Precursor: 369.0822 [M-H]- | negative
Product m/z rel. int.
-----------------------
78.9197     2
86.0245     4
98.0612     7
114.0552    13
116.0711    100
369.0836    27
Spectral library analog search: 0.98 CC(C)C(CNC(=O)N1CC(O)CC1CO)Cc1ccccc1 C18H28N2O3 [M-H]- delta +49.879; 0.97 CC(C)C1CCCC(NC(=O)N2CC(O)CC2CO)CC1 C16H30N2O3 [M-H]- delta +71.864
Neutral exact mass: 370.0892
Anyone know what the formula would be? C16H23BrN2O3
Peak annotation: 116.0711 C5H10NO2-; 114.0552 C5H8NO2-; 98.0612 C5H8NO-
Contained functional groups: alcohol; urea; benzene ring; pyrrolidine; aryl bromide
Identity: (2S,4S)-N-[4-(4-bromophenyl)butan-2-yl]-4-hydroxy-2-(hydroxymethyl)pyrrolidine-1-carboxamide
SMILES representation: c1(CCC(C)NC(=O)N2CC(O)CC2CO)ccc(Br)cc1
Which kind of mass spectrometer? Bruker timsTOF Pro 2
Collision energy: stepped 20/40/60 eV
CCS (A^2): 184.1
